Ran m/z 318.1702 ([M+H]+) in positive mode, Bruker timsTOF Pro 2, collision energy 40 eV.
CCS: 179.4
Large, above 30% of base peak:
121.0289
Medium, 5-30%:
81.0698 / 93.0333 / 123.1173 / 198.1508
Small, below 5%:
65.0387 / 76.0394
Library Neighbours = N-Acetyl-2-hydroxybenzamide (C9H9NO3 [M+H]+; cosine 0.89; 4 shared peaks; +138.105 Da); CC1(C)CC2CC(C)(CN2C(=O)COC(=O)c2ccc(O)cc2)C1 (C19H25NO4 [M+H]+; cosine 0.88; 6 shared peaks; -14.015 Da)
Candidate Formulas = C18H23NO4 (+0.7 ppm), C13H23F4NO3 (+4.8 ppm), C8H24FN7O3S (-5.1 ppm), C14H19N7O2 (+9.1 ppm); 27 CHNOPSFCl formulas within 10 ppm
Formula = C18H23NO4
Fragments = 121.0289 C7H5O2+; 93.0333 C6H5O+; 81.0698 C6H9+
Smiles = CC(NC(=O)COC(=O)c1ccccc1O)C1CC2CCC1C2
Name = [(1-{bicyclo[2.2.1]heptan-2-yl}ethyl)carbamoyl]methyl 2-hydroxybenzoate
